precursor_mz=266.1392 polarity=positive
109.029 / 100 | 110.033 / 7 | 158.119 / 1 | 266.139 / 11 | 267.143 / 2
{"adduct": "[M+H]+", "neutral_mass": "265.1314", "candidate_formulas": "C7H19N7O2S (-0.6 ppm), C14H19NO4 (+1.9 ppm), C7H16F5N5 (-2.5 ppm), C12H21F2NOS (+2.8 ppm), C7H16FN7O3 (+7.8 ppm); 12 CHNOPSFCl formulas within 10 ppm", "formula": "C14H19NO4", "precursor_ion": "C14H20NO4+", "smiles": "COC(=O)C1CCN(C(=O)c2ccoc2C)CC1C", "instrument": "Bruker timsTOF Pro 2", "collision_energy": "stepped 20/40/60 eV", "ccs": "158.4"}
